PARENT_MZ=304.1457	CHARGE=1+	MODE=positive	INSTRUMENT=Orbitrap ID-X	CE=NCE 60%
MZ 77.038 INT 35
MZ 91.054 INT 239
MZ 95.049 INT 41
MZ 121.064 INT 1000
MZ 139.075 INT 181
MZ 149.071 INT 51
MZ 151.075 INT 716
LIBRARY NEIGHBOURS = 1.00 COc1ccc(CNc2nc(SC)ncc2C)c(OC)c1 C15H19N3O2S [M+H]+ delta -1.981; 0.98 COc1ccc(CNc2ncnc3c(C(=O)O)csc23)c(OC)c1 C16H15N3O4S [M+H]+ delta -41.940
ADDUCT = [M+H]+
NEUTRAL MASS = 303.1383
FORMULA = C16H18FN3O2
SMILES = COc1ccc(CNc2ncnc(C3CC3)c2F)c(OC)c1
